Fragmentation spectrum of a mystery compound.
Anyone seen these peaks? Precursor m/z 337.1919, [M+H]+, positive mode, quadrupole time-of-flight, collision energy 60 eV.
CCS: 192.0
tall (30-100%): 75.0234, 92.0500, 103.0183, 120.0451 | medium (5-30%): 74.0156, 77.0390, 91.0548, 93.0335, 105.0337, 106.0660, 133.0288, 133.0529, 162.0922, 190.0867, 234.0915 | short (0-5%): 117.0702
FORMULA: C21H24N2O2
SMILES: CCCNC(=O)c1cccc(C(=O)N2CCc3cc(C)c(C)cc32)c1
